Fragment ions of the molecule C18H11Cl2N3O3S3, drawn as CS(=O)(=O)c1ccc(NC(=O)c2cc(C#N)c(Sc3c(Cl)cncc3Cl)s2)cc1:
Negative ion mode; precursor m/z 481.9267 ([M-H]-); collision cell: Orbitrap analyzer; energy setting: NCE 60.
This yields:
mass/charge    norm. int.
74.0032        8
81.9753        11
105.9754       31
137.9476       100
145.9569       27
177.9290       61
284.9122       2
